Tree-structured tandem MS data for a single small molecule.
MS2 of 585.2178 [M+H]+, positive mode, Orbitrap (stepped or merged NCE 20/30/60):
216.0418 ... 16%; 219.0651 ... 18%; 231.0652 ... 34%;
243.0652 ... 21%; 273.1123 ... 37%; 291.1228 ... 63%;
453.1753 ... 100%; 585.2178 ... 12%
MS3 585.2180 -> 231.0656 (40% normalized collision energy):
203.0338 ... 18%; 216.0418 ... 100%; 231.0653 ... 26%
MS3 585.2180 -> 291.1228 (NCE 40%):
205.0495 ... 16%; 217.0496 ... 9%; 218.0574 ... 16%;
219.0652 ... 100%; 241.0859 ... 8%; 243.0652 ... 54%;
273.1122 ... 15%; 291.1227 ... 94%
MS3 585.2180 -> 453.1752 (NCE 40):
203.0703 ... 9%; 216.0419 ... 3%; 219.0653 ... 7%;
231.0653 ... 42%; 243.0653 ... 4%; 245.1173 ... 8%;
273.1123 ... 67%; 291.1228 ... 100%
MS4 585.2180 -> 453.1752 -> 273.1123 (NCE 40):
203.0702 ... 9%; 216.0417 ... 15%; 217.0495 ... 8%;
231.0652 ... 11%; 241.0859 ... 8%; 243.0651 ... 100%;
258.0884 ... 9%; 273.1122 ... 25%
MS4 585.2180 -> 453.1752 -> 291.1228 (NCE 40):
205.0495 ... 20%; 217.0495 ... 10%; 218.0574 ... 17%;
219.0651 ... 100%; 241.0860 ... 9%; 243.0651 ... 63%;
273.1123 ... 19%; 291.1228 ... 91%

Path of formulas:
C27H37O14+ -(C14H26O10)-> C13H11O4+
C27H37O14+ -(C11H18O9)-> C16H19O5+
C27H37O14+ -(C5H8O4)-> C22H29O10+ -(C6H12O6)-> C16H17O4+
C27H37O14+ -(C5H8O4)-> C22H29O10+ -(C6H10O5)-> C16H19O5+
Formula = C27H36O14
Smiles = COc1c2c(cc3oc(C)cc(=O)c13)OC(C(C)(C)OC1OC(COC3OCC(O)(CO)C3O)C(O)C(O)C1O)C2
